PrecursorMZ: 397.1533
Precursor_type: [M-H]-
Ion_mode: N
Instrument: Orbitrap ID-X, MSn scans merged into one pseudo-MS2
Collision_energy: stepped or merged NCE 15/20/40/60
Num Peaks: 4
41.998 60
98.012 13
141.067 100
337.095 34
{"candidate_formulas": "C19H27ClN2O5 (-0.7 ppm), C15H25F3N4O3S (+1.6 ppm), C13H28ClN6O4P (+1.9 ppm), C15H28FN2O7P (-3.1 ppm), C13H22F4N8S (-4.6 ppm); 61 CHNOPSFCl formulas within 5 ppm", "formula": "C19H27ClN2O5", "fragments": "337.095 C16H18ClN2O4-, 141.067 C6H9N2O2-, 41.998 CNO-", "rdbe": "7", "class": "Peptidomimetics / Hybrid peptides", "smiles": "COC(=O)CC(NC(=O)C(NC(=O)OC(C)C)C(C)C)c1ccc(Cl)cc1", "name": "(S,S)-Valifenalate"}
